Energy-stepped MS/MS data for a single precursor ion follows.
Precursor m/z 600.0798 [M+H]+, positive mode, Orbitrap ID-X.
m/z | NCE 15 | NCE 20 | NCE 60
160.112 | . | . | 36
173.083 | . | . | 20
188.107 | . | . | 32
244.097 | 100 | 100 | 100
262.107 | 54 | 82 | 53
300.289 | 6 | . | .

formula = C27H26BrN3O6S
name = STAT3-IN-3
smiles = CCN(CC)c1ccc2cc(C(=O)N3CCN(C(=O)C4=Cc5c(Br)cccc5S4(=O)=O)CC3)c(=O)oc2c1
